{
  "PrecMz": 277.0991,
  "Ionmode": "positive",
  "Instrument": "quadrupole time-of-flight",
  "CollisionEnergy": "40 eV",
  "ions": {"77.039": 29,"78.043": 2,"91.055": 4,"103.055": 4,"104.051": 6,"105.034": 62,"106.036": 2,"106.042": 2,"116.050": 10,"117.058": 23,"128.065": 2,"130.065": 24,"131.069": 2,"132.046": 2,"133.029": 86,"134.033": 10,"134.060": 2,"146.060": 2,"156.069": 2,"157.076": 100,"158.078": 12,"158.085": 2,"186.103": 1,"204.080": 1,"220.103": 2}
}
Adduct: [M+H-NH3]+
Neutral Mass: 293.1164
Formula: C17H15N3O2
Diagnostic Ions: 105.034 = benzoyl, 77.039 = phenyl
Smiles: NC(=O)c1ccccc1OCc1ccn(-c2ccccc2)n1
